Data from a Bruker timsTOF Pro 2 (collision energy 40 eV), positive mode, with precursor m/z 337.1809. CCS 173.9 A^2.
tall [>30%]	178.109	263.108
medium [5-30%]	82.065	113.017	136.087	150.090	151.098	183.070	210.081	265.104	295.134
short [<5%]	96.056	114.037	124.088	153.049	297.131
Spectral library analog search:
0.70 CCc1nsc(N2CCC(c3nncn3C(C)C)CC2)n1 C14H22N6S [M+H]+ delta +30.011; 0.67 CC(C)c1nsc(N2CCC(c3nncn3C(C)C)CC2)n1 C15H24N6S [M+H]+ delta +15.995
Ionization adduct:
[M+H]+
Determine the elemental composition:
C15H24N6OS
Groups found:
methoxy; piperidine
Which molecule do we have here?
1-[3-(2-methoxyethyl)-1,2,4-thiadiazol-5-yl]-4-[4-(propan-2-yl)-4H-1,2,4-triazol-3-yl]piperidine
Resolved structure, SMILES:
COCCc1nsc(N2CCC(c3nncn3C(C)C)CC2)n1
